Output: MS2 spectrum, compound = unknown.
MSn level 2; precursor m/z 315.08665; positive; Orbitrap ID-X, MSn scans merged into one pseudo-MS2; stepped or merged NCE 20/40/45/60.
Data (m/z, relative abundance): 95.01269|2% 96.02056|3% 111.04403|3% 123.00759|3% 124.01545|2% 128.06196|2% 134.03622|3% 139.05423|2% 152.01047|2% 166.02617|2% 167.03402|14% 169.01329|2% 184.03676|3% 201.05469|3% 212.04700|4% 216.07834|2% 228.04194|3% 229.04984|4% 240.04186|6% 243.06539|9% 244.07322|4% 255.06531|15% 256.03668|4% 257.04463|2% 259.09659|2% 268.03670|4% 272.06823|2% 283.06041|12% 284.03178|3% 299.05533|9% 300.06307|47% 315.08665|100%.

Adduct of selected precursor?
[M+H]+
What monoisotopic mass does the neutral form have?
314.0790
Precursor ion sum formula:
C17H15O6+
Fragment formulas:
300.06307 C16H12O6+; 299.05533 C16H11O6+; 283.06041 C16H11O5+; 255.06531 C15H11O4+; 243.06539 C14H11O4+
Which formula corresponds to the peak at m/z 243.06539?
C14H11O4+
Identify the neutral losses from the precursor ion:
CH3 (a methyl radical) to 300.06307, CH4O (methanol) to 283.06041
Assigned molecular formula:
C17H14O6
From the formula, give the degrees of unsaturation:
11
Chemical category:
O-methylated isoflavonoids
To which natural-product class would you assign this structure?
Shikimates and Phenylpropanoids > Isoflavonoids
Substructures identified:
phenol, methoxy, benzene ring
Structure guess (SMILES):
COc1ccc(-c2coc3cc(O)c(OC)cc3c2=O)cc1O
Identify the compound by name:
Odoratin
